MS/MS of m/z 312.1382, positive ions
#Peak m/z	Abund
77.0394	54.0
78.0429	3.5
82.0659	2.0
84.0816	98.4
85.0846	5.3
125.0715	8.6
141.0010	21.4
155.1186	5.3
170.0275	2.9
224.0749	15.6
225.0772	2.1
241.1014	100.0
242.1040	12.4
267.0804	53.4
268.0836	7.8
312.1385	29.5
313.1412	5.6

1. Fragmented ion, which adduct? [M+H]+
2. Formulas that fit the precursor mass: C14H21N3O3S (+1.8 ppm), C11H22FN3O4S (-1.9 ppm), C11H19F6NO2 (-3.5 ppm), C9H22ClN7OS (+4.6 ppm), C14H21F4NS (-6.9 ppm); 34 CHNOPSFCl formulas within 10 ppm
3. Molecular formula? C14H21N3O3S
4. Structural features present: sulfonamide; urea; benzene ring; piperidine
5. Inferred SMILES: C1CCN(C(=O)NCC)CC1NS(=O)(=O)c1ccccc1
6. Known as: 3-benzenesulfonamido-N-ethylpiperidine-1-carboxamide
7. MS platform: Bruker timsTOF Pro 2
8. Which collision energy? stepped 20/40/60 eV
9. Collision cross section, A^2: 170.4
